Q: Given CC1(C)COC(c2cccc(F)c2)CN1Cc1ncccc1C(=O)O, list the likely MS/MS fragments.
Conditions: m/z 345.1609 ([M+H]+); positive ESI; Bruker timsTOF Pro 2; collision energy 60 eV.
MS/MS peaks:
| m/z | rel. int. |
|---|---|
| 79.0424 | 30 |
| 80.0500 | 35 |
| 108.0447 | 42 |
| 109.0454 | 58 |
| 122.0482 | 24 |
| 136.0397 | 25 |
| 136.0562 | 100 |
| 137.0637 | 79 |
CCS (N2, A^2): 182.3
